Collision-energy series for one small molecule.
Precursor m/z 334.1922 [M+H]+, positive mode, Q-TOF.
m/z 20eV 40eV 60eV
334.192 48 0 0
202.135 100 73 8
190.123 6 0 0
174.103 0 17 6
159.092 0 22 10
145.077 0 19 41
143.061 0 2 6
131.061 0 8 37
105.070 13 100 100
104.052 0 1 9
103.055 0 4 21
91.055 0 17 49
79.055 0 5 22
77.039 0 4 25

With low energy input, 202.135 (C12H16N3+) is the prominent product ion; with high energy input, 105.070 (C8H9+) is.
{"fragments": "202.135 C12H16N3+; 174.103 C10H12N3+; 159.092 C10H11N2+; 145.077 C9H9N2+; 131.061 C8H7N2+; 105.070 C8H9+; 103.055 C8H7+; 91.055 C7H7+", "formula": "C21H23N3O", "smiles": "N#Cc1ccc(N2CCCN(C(=O)CCc3ccccc3)CC2)cc1", "name": "4-[4-(3-phenylpropanoyl)-1,4-diazepan-1-yl]benzonitrile"}
